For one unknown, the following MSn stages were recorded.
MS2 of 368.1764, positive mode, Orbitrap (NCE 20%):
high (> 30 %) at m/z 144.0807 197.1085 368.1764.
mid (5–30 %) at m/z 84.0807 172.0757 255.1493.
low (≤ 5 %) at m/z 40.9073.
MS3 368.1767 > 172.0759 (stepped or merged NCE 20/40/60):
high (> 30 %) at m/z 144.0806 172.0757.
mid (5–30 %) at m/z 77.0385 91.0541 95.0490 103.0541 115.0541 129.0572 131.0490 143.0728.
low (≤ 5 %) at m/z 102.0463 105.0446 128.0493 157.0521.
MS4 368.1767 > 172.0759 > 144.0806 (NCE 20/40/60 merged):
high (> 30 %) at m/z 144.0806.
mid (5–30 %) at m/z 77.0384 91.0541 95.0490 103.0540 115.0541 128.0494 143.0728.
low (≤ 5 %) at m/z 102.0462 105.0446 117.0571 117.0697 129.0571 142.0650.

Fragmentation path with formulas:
C21H23FN3O2+ -(C10H13FN2O)-> C11H10NO+ -(CO)-> C10H10N+
- Which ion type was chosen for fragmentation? [M+H]+
- What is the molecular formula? C21H22FN3O2
- Can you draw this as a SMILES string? Cn1cc(CC(=O)N2CCC(COc3ccc(F)cn3)C2)c2ccccc21
